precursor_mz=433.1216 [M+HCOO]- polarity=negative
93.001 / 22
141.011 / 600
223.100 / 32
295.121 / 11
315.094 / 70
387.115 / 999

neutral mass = 388.1224
candidate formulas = C16H17FN8OS (+1.0 ppm), C17H25ClN2O4S (+2.7 ppm), C16H20N8S2 (-4.7 ppm), C14H23ClF2N2O6 (+5.5 ppm), C15H24ClF3N2O2S (+9.0 ppm); 144 CHNOPSFCl formulas within 10 ppm
formula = C17H25ClN2O4S
neutral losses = CH2O2 (formic acid from the adduct) to 387.115
smiles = CCS(=O)(=O)N1CCC(NC(=O)C(C)Oc2ccc(Cl)cc2C)CC1
instrument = Bruker timsTOF Pro 2
collision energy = 20/40/60 eV combined
ccs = 197.9
